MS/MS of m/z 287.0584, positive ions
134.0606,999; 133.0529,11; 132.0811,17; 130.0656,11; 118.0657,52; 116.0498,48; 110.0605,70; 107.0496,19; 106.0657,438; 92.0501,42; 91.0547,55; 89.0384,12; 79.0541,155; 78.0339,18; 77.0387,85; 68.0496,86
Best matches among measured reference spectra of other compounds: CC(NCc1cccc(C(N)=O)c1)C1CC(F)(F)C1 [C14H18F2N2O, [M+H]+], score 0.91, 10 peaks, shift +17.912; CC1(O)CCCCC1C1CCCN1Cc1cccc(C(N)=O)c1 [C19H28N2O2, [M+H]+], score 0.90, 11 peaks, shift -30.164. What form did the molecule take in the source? [M+H-CH3OH]+. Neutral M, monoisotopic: 318.0771. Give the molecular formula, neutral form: C16H15ClN2O3. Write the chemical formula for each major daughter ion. 134.0606 C8H8NO+, 118.0657 C8H8N+, 116.0498 C8H6N+, 106.0657 C7H8N+, 92.0501 C6H6N+, 91.0547 C7H7+, 79.0541 C6H7+, 77.0387 C6H5+. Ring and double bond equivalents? 10. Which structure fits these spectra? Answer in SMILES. COC(=O)c1ccc(NCc2cccc(C(N)=O)c2)cc1Cl. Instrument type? Bruker timsTOF Pro 2. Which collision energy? 40 eV. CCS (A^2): 165.4.
